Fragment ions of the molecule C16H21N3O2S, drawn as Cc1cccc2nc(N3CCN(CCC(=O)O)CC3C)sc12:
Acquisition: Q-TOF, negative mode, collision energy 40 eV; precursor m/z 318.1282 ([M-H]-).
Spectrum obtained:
above 30% of base peak: 162.0258 / 177.0496. 5-30%: 148.0234 / 246.1073. below 5%: 191.0638.
Collision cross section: 189.7
